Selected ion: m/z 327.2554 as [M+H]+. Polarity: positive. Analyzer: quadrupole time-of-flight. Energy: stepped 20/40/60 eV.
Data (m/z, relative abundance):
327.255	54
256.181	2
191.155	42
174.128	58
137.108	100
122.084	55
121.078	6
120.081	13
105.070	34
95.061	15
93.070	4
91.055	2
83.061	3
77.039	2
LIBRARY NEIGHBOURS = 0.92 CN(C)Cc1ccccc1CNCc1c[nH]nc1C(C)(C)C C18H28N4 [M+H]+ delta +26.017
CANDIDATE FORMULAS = C17H31FN4O (-0.2 ppm), C20H30N4 (+3.3 ppm), C10H28F2N10 (+4.5 ppm); 7 CHNOPSFCl formulas within 10 ppm
FORMULA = C20H30N4
FRAGMENTS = 174.128 C12H16N+; 137.108 C8H13N2+; 122.084 C7H10N2+
DIAGNOSTIC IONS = 77.039 = phenyl
SMILES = CC(C)(C)c1n[nH]cc1CNCc1ccccc1CN1CCCC1
